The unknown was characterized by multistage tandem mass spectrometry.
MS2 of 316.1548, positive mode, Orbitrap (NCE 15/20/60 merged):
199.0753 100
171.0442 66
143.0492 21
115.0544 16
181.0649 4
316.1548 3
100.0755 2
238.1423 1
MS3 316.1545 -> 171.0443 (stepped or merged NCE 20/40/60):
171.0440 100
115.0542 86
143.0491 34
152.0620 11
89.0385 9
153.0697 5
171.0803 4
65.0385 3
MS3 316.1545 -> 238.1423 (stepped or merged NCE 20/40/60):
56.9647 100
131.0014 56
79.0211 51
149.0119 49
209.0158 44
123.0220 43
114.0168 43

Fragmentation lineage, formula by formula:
C18H22NO4+ -(C7H15NO2)-> C11H7O2+
adduct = [M+H]+
formula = C18H21NO4
smiles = CCOc1ccc2ccccc2c1C(=O)N1CC(O)CC(O)C1
name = (3R,5S)-1-(2-ethoxynaphthalene-1-carbonyl)piperidine-3,5-diol
